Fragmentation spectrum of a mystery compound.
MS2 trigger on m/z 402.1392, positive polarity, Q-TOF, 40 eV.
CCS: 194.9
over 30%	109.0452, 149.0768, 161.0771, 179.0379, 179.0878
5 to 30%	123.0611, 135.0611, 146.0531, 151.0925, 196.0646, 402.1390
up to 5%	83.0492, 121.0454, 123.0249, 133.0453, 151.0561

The [M+H]+ assignment implies a neutral mass of 402.1392 - 1.0073 = 401.1319 Da.
Accurate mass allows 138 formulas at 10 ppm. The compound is C21H21ClFN3O2 (+3.2 ppm, 12 rings plus double bonds).
Fragment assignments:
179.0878 C11H12FO+, loss of C10H10ClN3O
161.0771 C11H10F+, loss of C10H12ClN3O2
149.0768 C10H10F+, loss of C11H12ClN3O2
135.0611 C9H8F+, loss of C12H14ClN3O2
109.0452 C7H6F+, loss of C14H16ClN3O2; fluorobenzyl
Putative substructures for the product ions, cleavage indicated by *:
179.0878 *C1(c2cccc(F)c2)CCOCC1
The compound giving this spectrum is N-[(5-chloro-1-methyl-1H-1,3-benzodiazol-2-yl)methyl]-4-(3-fluorophenyl)oxane-4-carboxamide, C21H21ClFN3O2, SMILES Cn1c(CNC(=O)C2(c3cccc(F)c3)CCOCC2)nc2cc(Cl)ccc21.
